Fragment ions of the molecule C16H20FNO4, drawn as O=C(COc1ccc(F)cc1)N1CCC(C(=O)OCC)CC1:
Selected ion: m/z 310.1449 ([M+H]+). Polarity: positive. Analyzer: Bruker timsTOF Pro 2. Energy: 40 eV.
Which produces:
big peaks (>30%) | 82.065 [C5H8N+] / 156.102 [C8H14NO2+] / 125.040 [C7H6FO+]
mid-size peaks (5-30%) | 95.029 [C6H4F+] / 142.087 [C7H12NO2+] / 97.045 [C6H6F+] / 170.118 [C9H16NO2+] / 112.076 [C6H10NO+] / 84.081 [C5H10N+] / 126.092 [C7H12NO+] / 128.071 [C6H10NO2+] / 99.044 [C5H7O2+]
Ion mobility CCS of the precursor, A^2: 175.3
